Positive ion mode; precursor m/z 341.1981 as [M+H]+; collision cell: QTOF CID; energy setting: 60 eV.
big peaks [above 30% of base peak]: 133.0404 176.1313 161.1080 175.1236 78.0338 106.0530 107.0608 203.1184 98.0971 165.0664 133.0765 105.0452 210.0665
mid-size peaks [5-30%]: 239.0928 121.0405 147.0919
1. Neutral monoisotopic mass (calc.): 340.1899
2. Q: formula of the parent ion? C19H25N4O2+
3. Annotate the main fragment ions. 176.1313 C11H16N2+; 161.1080 C10H13N2+; 133.0404 C7H5N2O+
4. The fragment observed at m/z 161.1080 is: C10H13N2+
5. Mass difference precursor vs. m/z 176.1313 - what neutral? C8H9N2O2
6. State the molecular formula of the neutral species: C19H24N4O2
7. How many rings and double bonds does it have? 10
8. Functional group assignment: amide, methoxy, aniline nitrogen, pyridine, piperidine
9. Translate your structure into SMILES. COc1ncc(C)cc1NC(=O)c1ccc(N2CCC(C)CC2)nc1
10. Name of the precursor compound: N-(2-methoxy-5-methylpyridin-3-yl)-6-(4-methylpiperidin-1-yl)pyridine-3-carboxamide
